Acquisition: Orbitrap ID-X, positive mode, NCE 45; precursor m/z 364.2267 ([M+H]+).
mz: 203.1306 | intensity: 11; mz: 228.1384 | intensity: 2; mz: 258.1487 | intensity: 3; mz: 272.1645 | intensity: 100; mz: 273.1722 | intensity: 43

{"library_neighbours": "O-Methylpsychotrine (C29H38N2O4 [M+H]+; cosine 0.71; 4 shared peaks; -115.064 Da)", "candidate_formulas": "C16H33N3O4S (+0.7 ppm), C24H29NO2 (-1.1 ppm), C15H31FN5O2P (-1.4 ppm), C19H32F3NS (-3.7 ppm); 16 CHNOPSFCl formulas within 5 ppm", "formula": "C24H29NO2", "fragments": "273.1722 C17H23NO2+, 272.1645 C17H22NO2+, 203.1306 C13H17NO+", "neutral_losses": "C7H8 (toluene) to 272.1645", "class": "Organoheterocyclic compounds > Quinolines and derivatives > Benzoquinolines", "groups": "ketone; benzene ring", "smiles": "CC1(C)CC(=O)C2=C(C1)NC1=C(C(=O)CC(C)(C)C1)C2Cc1ccccc1"}
